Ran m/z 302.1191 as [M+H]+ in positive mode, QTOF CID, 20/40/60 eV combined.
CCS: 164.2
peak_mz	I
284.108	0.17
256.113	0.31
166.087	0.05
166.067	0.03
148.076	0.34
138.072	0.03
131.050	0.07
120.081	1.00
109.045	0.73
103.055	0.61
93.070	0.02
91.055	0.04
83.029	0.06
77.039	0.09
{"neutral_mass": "301.1114", "candidate_formulas": "C17H16FNO3 (+1.3 ppm), C17H19NO2S (-6.1 ppm), C11H18F3NO5 (-6.3 ppm); 40 CHNOPSFCl formulas within 10 ppm", "formula": "C17H16FNO3", "fragments": "284.108 C17H15FNO2+; 256.113 C16H15FNO+; 166.087 C9H12NO2+; 166.067 C9H9FNO+; 109.045 C7H6F+; 103.055 C8H7+; 91.055 C7H7+; 77.039 C6H5+", "diagnostic_ions": "109.045 = fluorobenzyl, 91.055 = benzyl/tropylium, 77.039 = phenyl", "rdbe": "10", "smiles": "O=C(Cc1ccc(F)cc1)NCC(C(=O)O)c1ccccc1", "name": "3-[2-(4-fluorophenyl)acetamido]-2-phenylpropanoic acid"}
